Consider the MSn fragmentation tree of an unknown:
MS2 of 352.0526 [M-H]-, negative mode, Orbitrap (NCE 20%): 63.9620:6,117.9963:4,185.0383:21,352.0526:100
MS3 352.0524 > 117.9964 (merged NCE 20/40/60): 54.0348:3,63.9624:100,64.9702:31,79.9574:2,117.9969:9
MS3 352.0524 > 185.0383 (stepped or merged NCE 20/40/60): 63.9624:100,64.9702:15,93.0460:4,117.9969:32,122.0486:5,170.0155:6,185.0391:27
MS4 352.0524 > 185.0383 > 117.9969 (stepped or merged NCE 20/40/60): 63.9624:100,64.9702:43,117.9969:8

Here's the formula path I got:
C15H15ClN3O3S- -(C8H6ClNO)-> C7H9N2O2S-
{"formula": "C15H16ClN3O3S", "smiles": "Cc1ccc(Cl)cc1NC(=O)c1c2c(nn1C)CCS(=O)(=O)C2"}
